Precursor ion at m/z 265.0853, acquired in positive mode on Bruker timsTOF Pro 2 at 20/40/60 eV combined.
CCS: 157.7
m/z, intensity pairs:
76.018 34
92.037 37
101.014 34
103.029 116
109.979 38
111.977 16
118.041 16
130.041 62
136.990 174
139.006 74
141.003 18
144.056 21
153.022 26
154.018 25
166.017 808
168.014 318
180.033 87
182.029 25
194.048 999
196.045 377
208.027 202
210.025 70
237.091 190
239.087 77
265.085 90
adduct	[M+H]+
neutral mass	264.0778
precursor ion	C12H14ClN4O+
formula	C12H13ClN4O
smiles	CC1C(=O)NCCCN1c1ncc(C#N)cc1Cl
